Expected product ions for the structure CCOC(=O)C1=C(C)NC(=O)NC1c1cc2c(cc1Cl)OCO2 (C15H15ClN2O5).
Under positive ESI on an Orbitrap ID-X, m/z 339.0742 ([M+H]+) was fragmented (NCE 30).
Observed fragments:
214.0502 45 C12H8NO3+
232.0607 100 C12H10NO4+
233.0005 11 C12H6ClO3+
250.0267 86 C12H9ClNO3+
251.0104 14 C12H8ClO4+
260.0919 22 C14H14NO4+
296.0687 14 C14H15ClNO4+
339.0734 11 C15H16ClN2O5+
